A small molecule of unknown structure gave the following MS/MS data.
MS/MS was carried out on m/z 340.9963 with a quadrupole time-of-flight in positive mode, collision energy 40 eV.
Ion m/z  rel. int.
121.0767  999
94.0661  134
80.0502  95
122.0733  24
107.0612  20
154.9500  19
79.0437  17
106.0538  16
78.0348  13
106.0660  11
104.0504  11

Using [M+H]+, the arithmetic 340.9963 - 1.0073 gives 339.9890 Da for M.
The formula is C13H13BrN2O2S (+2.7 ppm, RDBE 8).
Assign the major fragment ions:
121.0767 C7H9N2+, loss of C6H5BrO2S
94.0661 C6H8N+, loss of C7H6BrNO2S
80.0502 C5H6N+, loss of C8H8BrNO2S
Our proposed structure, CC(NS(=O)(=O)c1cccc(Br)c1)c1ccncc1, matches the formula C13H13BrN2O2S.
